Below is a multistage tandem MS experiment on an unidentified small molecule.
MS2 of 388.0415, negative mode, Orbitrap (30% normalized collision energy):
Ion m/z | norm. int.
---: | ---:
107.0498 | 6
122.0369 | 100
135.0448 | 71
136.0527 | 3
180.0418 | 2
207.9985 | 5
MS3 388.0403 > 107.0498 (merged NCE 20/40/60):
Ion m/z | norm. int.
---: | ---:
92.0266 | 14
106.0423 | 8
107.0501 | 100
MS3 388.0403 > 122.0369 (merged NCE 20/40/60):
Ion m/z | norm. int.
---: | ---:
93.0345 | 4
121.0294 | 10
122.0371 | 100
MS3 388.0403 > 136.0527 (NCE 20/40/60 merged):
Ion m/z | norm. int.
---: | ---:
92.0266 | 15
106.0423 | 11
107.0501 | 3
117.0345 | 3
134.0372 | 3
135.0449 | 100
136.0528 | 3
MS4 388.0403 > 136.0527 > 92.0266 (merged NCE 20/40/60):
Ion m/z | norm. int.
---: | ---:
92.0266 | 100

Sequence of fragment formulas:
C19H15ClNO4S- -(C12H8ClNO3S)-> C7H7O-
Question: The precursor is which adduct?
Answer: [M-H]-
Question: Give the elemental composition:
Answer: C19H16ClNO4S
Question: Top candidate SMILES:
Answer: Cc1cc(OCc2nc(-c3ccccc3Cl)cs2)ccc1OCC(=O)O
